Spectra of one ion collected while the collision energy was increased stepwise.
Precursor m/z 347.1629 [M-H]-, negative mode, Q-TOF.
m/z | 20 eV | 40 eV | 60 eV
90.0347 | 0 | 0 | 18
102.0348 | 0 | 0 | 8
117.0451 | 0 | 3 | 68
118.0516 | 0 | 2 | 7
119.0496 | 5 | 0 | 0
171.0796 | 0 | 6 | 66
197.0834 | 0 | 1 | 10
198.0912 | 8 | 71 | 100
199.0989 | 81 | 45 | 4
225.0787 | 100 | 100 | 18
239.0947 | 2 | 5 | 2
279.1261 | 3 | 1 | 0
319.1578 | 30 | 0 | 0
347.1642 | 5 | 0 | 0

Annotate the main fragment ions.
319.1578 C19H19N4O-; 225.0787 C12H9N4O-; 199.0989 C11H11N4-; 90.0347 C6H4N-
What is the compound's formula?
C19H20N6O
Proposed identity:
3-[3-(but-3-yn-1-yl)-3H-diazirin-3-yl]-N-[3-(3-cyclopropyl-1H-1,2,4-triazol-5-yl)phenyl]propanamide
Annotation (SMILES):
C#CCCC1(CCC(=O)Nc2cccc(-c3nc(C4CC4)n[nH]3)c2)N=N1
